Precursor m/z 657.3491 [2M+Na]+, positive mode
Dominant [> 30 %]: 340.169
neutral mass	317.1791
formula	C19H24FNO2
instrument	Bruker timsTOF Pro 2
collision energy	40 eV
ccs	255.4
